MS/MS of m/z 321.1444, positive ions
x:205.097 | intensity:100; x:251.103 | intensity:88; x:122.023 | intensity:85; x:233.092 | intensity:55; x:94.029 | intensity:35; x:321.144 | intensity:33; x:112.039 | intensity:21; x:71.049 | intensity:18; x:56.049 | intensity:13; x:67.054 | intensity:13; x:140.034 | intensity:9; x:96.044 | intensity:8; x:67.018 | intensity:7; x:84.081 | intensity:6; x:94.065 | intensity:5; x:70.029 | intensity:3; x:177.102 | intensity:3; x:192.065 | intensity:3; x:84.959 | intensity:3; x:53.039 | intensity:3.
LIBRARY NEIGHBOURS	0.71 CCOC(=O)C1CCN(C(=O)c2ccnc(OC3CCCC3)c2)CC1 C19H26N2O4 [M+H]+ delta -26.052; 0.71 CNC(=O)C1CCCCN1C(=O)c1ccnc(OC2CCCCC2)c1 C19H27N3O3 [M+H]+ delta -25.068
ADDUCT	[M+H]+
NEUTRAL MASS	320.1372
FORMULA	C16H20N2O5
PRECURSOR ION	C16H21N2O5+
FRAGMENTS	251.103 C12H15N2O4+, 233.092 C12H13N2O3+, 205.097 C11H13N2O2+, 122.023 C6H4NO2+, 112.039 C5H6NO2+, 94.029 C5H4NO+, 71.049 C4H7O+, 56.049 C3H6N+
GROUPS	carboxylic acid; amide; pyridine; piperidine
SMILES	c1c(C(=O)N2CCCC(C(=O)O)C2)ccnc1OC1CCOC1
INSTRUMENT	Orbitrap ID-X, MSn scans merged into one pseudo-MS2
COLLISION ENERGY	merged NCE 20/30/40/60
